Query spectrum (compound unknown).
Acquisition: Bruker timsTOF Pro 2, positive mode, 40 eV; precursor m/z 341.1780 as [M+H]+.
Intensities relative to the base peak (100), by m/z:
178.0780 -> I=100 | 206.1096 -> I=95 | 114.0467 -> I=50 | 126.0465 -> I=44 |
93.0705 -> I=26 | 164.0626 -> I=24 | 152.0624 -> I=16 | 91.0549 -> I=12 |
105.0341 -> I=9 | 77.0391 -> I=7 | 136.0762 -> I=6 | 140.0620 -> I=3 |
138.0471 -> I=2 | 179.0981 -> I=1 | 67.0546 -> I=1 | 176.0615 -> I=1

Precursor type [M+H]+; M(neutral) = 341.1780 - 1.0073 = 340.1707 Da.
42 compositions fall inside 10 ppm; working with C19H21FN4O (+2.3 ppm; RDBE 11).
Consistent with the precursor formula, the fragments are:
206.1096 C11H13FN3+, loss of C8H9NO
178.0780 C9H9FN3+, loss of C10H13NO
164.0626 C8H7FN3+, loss of C11H15NO
152.0624 C7H7FN3+, loss of C12H15NO
126.0465 C5H5FN3+, loss of C14H17NO
114.0467 C4H5FN3+, loss of C15H17NO
105.0341 C7H5O+, loss of C12H17FN4; benzoyl
Each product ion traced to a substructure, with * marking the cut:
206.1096 *C1CC2CCC(C1)N2c1ncc(F)cn1
164.0626 *C1CCC(*)N1c1ncc(F)cn1
114.0467 *N(*)c1ncc(F)cn1
105.0341 *C(=O)c1ccccc1
Assigned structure CN(C(=O)c1ccccc1)C1CC2CCC(C1)N2c1ncc(F)cn1; molecular formula C19H21FN4O.
